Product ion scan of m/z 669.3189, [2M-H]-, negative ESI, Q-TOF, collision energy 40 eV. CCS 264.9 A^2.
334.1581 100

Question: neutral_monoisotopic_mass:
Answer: 335.1634
Question: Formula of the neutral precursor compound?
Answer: C20H21N3O2
Question: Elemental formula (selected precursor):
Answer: C40H41N6O4-
